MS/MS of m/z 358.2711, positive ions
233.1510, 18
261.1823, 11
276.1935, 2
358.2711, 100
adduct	[M+H]+
neutral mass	357.2641
formula	C19H31N7
fragments	261.1823 C13H21N6+; 233.1510 C11H17N6+
smiles	CC(C)Nc1nc(N2CCN(C3CCCCC3)CC2)nc2c1cnn2C
name	6-(4-CYCLOHEXYLPIPERAZIN-1-YL)-1-METHYL-N-(PROPAN-2-YL)-1H-PYRAZOLO[3,4-D]PYRIMIDIN-4-AMINE
instrument	Orbitrap ID-X
collision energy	NCE 20
